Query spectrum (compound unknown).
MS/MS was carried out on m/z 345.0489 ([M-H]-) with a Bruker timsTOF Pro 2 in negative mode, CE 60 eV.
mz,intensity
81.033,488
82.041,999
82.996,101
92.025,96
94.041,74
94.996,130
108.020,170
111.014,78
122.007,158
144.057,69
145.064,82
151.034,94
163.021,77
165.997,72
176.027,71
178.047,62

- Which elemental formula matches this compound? C15H14N4O2S2
- Give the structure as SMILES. c1sccc1C(=O)NCC(=O)Nc1ccnn1Cc1ccsc1
- Identify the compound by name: 2-[(thiophen-3-yl)formamido]-N-{1-[(thiophen-3-yl)methyl]-1H-pyrazol-5-yl}acetamide
